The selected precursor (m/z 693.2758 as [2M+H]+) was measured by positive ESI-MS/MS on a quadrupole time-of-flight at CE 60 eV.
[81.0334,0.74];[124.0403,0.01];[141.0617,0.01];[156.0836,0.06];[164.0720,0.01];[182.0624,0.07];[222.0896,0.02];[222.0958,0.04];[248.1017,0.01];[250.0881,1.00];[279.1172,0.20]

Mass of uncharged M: 346.1329
Candidate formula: C18H19FN2O4
Resolved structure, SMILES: COc1cc(F)ccc1N(C)C(=O)C1CC(=O)N(Cc2ccco2)C1
